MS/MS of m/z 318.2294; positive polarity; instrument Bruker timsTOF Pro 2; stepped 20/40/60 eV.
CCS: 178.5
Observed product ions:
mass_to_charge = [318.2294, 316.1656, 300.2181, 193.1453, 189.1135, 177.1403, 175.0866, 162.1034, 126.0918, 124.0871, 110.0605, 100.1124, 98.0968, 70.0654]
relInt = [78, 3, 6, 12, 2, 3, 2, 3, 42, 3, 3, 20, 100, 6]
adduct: [M+H]+
formula: C17H27N5O
smiles: CCN(CC(=O)N1CCC(N(C)Cc2ncccn2)C1)C1CC1
